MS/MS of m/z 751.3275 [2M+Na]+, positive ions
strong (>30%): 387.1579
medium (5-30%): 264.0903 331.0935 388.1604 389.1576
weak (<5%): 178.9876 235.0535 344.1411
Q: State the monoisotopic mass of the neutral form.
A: 364.1681
Q: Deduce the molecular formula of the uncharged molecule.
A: C16H24N6O2S
Q: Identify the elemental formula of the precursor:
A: C32H48N12NaO4S2+
Q: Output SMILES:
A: CC(C)(C)c1cc(NC(=O)CSc2nnnn2C2CCCCC2)on1
Q: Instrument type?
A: Bruker timsTOF Pro 2
Q: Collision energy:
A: 40 eV
Q: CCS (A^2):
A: 266.3
